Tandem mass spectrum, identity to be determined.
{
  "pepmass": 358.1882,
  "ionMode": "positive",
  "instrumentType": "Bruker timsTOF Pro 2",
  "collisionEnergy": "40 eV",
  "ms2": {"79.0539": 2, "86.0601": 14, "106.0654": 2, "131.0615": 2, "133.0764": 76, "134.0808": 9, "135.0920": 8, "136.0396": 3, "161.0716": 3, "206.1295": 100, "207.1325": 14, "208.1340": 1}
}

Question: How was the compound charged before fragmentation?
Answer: [M+H]+
Question: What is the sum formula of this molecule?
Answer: C18H23N5O3
Question: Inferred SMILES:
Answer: COc1ncccc1C(=O)NC1CCCc2cn(CC(=O)N(C)C)nc21
